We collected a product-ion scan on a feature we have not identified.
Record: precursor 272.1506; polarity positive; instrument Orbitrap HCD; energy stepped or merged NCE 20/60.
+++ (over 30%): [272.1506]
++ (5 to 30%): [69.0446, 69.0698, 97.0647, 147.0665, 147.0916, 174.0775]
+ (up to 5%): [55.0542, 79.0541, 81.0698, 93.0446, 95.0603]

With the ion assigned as [M+H]+, the free molecule has mass 272.1506 - 1.0073 = 271.1433.
7 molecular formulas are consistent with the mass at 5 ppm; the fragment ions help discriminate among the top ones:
C14H17N5O 0.0 ppm, 100%
C14H25NS2 +1.8 ppm, 25%
C11H18FN5O2 -4.2 ppm, 71%
C9H17F4N5 +4.9 ppm, 35%
C13H21NO5 +5.0 ppm, 39%
Selected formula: C14H17N5O (error 0.0 ppm, RDBE 9).
Major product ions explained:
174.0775 C8H8N5+, loss of C6H10O
147.0665 C7H7N4+, loss of C7H11NO
97.0647 C6H9O+, loss of C8H9N5
81.0698 C6H9+, loss of C8H9N5O
79.0541 C6H7+, loss of C8H11N5O
69.0698 C5H9+, loss of C9H9N5O
69.0446 C3H5N2+, loss of C11H13N3O
Rough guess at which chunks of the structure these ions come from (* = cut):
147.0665 *c1cc(-n2ccnc2)ncn1
69.0446 *n1ccnc1
Answer: C14H17N5O, c1cn(-c2cc(N3CCC4(CCOC4)C3)ncn2)cn1
